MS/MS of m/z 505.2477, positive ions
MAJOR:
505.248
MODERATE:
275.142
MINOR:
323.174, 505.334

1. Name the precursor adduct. [M+H]+
2. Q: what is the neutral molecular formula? C25H36N4O5S
3. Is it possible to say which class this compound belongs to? Organoheterocyclic compounds / Quinolines and derivatives
4. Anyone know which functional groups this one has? amide; alcohol; tertiary amine; sulfonamide; benzene ring; pyridine; piperidine
5. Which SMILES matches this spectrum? CC(C)n1c(=O)c(C(=O)NC2CC3CCC(C2)N3CC(O)CN(C)S(C)(=O)=O)cc2ccccc21
6. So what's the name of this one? Velusetrag
7. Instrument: Orbitrap ID-X
8. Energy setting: NCE 20
